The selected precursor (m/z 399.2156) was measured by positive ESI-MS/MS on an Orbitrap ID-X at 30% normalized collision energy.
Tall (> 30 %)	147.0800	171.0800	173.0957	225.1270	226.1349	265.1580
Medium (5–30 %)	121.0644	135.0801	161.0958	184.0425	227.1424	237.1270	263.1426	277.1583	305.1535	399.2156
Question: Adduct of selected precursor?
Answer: [M+H-H2O]+
Question: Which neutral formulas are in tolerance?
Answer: C16H35F2N4O2PS (+0.6 ppm), C13H25F5N10 (+1.2 ppm), C17H29FN6O5 (+1.3 ppm), C24H32O6 (-2.4 ppm), C18H38Cl2N2O4 (-4.7 ppm); 50 CHNOPSFCl formulas within 5 ppm
Question: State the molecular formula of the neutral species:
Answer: C24H32O6
Question: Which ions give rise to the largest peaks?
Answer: 265.1580 C19H21O+, 226.1349 C16H18O+, 225.1270 C16H17O+, 173.0957 C12H13O+, 171.0800 C12H11O+, 147.0800 C10H11O+, 135.0801 C9H11O+, 121.0644 C8H9O+
Question: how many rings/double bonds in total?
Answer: 9
Question: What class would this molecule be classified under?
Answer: Hydroxysteroids
Question: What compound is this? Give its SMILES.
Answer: CC1(C)OC2CC3C4CCC5=CC(=O)C=CC5(C)C4C(O)CC3(C)C2(C(=O)CO)O1
Question: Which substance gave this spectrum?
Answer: Desonide
